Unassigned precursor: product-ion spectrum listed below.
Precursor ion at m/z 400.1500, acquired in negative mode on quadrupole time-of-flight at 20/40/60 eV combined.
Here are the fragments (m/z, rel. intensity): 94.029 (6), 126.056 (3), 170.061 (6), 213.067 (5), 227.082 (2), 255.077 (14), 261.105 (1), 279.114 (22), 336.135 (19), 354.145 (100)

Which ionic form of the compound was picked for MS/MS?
[M+HCOO]-
What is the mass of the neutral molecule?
355.1532
What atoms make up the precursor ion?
C20H22N3O6-
Propose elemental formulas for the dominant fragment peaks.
354.145 C19H20N3O4-, 336.135 C19H18N3O3-, 279.114 C17H15N2O2-, 255.077 C14H11N2O3-, 213.067 C12H9N2O2-, 170.061 C11H8NO-, 94.029 C5H4NO-
The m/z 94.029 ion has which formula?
C5H4NO-
Which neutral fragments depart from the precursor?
CH2O2 (formic acid from the adduct) to 354.145
Elemental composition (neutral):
C19H21N3O4
Compute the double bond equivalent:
11
Groups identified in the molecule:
amide; alcohol; benzene ring; pyridine; pyrrolidine
Q: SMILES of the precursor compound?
CNC(=O)CC1CN(C(=O)c2ccc(Oc3ccccn3)cc2)CC1O
Compound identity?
rac-2-[(3R,4S)-4-hydroxy-1-[4-(pyridin-2-yloxy)benzoyl]pyrrolidin-3-yl]-N-methylacetamide
